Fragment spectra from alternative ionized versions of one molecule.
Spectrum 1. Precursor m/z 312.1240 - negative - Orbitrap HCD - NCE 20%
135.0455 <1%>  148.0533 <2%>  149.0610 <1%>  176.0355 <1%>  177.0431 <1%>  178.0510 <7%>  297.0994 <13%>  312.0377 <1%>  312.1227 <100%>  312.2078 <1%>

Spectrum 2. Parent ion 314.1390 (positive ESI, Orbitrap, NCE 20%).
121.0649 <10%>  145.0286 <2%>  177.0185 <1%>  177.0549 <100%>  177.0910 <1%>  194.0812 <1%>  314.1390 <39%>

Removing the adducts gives 313.1313 from 312.1240 as [M-H]-; 313.1317 from 314.1390 as [M+H]+.
What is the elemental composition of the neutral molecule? C18H19NO4
Dominant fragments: from the [M+H]+ precursor, 177.0549 C10H9O3+, 121.0649 C8H9O+
Annotated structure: COc1cc(C=CC(=O)NCCc2ccc(O)cc2)ccc1O
What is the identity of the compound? N-trans-Feruloyltyramine
Which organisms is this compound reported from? Piper nigrum, Tinospora crispa, Capsicum annuum, among others
